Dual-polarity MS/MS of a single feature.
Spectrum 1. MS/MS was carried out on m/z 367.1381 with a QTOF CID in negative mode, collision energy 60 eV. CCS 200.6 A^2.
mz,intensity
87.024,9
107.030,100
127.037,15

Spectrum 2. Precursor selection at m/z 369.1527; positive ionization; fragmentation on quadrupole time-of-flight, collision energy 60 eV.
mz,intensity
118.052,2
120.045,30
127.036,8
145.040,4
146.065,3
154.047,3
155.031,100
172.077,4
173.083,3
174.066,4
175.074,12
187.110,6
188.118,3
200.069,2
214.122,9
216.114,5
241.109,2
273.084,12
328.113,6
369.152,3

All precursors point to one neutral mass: 368.1454 from 367.1381 as [M-H]-; 368.1454 from 369.1527 as [M+H]+.
{"formula": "C20H18F2N4O", "fragments": "from the [M-H]- precursor, 127.037 C7H5F2-, 107.030 C7H4F-, 87.024 C7H3-", "smiles": "Cc1cc(F)c(C(=O)Nc2ccc(-c3nnc4n3CCCC4)cc2)c(F)c1"}
